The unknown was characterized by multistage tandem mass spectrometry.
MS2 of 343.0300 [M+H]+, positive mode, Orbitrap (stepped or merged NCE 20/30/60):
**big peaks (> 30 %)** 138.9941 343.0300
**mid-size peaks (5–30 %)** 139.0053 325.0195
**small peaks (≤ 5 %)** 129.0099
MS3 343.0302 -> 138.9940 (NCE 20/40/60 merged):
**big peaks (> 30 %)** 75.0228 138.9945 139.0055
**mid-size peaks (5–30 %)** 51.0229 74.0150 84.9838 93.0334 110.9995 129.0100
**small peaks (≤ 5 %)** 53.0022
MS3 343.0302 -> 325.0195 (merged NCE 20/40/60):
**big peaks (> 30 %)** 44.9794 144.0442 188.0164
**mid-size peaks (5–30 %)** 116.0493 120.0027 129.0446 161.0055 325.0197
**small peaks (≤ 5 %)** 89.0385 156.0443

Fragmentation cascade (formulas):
C17H12ClN2O2S+ -(C10H8N2OS)-> C7H4ClO+
C17H12ClN2O2S+ -(H2O)-> C17H10ClN2OS+
Formula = C17H11ClN2O2S
Smiles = O=C(Nc1nc2c(s1)COc1ccccc1-2)c1ccccc1Cl
